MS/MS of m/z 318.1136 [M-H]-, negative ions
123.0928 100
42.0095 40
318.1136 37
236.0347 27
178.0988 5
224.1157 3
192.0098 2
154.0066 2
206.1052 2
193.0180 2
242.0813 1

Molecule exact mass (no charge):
319.1200
Formula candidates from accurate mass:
C11H19FN5O3P (-0.2 ppm), C13H17N7OS (-2.0 ppm), C15H18ClN5O (+2.8 ppm); 25 CHNOPSFCl formulas within 5 ppm
Formula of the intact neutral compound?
C15H18ClN5O
Annotated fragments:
236.0347 C9H7ClN5O-
Structure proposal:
O=C(NCc1nnnn1C1CCCCC1)c1ccccc1Cl
MS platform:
Orbitrap ID-X
Energy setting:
NCE 30
